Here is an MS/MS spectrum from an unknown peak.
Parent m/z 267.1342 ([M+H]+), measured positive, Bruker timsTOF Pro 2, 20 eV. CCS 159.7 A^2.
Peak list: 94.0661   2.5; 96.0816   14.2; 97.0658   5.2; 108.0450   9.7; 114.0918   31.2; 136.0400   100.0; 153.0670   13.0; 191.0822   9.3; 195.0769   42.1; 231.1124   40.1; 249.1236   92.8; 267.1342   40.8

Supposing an [M+H]+ ion, M works out to 267.1342 - 1.0073 = 266.1269 Da.
16 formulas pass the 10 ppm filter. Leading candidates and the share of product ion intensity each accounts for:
C13H18N2O4 +1.0 ppm, 89%
C11H20F2N2OS +1.8 ppm, 52%
C8H19ClN6O2 +4.2 ppm, 54%
C7H19N6O3P +4.9 ppm, 66%
C12H21F2O2P +8.3 ppm, 38%
C13H18N2O4 is favoured by the fragmentation data (+1.0 ppm; RDBE 6).
Diagnostic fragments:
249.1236 C13H17N2O3+, loss of water (H2O)
231.1124 C13H15N2O2+, loss of two waters (H4O2)
195.0769 C9H11N2O3+, loss of C4H8O
191.0822 C10H11N2O2+, loss of C3H8O2
153.0670 C7H9N2O2+, loss of C6H10O2
136.0400 C7H6NO2+, loss of C6H13NO2
114.0918 C6H12NO+, loss of C7H7NO3
108.0450 C6H6NO+, loss of C7H13NO3
96.0816 C6H10N+, loss of C7H9NO4
Substructure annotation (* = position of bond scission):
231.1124 *CC1(C)CC(*)CN1C(=O)c1ncoc1C1CC1
153.0670 *N(*)C(=O)c1ncoc1C1CC1
136.0400 *C(=O)c1ncoc1C1CC1
108.0450 *c1ncoc1C1CC1
Structure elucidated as CC1(CO)CC(O)CN1C(=O)c1ncoc1C1CC1; its formula is C13H18N2O4.
